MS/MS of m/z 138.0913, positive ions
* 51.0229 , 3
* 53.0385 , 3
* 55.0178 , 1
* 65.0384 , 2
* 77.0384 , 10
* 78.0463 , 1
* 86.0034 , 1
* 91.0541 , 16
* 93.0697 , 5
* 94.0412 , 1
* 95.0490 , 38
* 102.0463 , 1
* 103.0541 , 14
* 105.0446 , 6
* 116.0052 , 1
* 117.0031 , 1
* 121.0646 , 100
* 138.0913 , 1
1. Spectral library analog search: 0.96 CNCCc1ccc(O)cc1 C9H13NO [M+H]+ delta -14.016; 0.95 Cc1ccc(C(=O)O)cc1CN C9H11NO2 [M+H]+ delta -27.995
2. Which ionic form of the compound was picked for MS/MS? [M+H]+
3. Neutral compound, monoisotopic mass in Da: 137.0841
4. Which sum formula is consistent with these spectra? C8H11NO
5. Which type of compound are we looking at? Phenethylamines
6. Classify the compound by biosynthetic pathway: Alkaloids; Tyrosine alkaloids
7. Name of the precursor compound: tyramine
8. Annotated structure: NCCc1ccc(O)cc1
9. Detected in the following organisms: Desmodium triflorum, Senegalia berlandieri, among others
10. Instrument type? Orbitrap ID-X
11. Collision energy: NCE 15/20/60 merged
